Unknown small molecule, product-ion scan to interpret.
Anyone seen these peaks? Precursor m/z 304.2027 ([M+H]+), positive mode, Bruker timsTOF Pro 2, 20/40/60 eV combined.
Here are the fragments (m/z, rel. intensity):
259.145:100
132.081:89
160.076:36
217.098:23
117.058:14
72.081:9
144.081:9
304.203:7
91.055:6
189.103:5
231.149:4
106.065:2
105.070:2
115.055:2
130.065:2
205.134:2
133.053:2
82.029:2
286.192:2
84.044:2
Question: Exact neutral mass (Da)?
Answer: 303.1947
Question: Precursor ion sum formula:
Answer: C17H26N3O2+
Question: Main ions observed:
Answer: 259.145 C15H19N2O2+, 217.098 C12H13N2O2+, 160.076 C10H10NO+, 144.081 C10H10N+, 132.081 C9H10N+, 117.058 C8H7N+, 91.055 C7H7+, 72.081 C4H10N+
Question: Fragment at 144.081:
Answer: C10H10N+
Question: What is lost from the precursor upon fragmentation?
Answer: C2H7N (dimethylamine or ethylamine) to 259.145
Question: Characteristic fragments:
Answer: 91.055 = benzyl/tropylium
Question: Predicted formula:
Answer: C17H25N3O2
Question: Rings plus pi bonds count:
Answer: 7
Question: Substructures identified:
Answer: amide; lactam; aniline nitrogen; benzene ring
Question: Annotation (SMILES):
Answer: CC(C)N1CCC(Nc2ccccc2CC(=O)N(C)C)C1=O
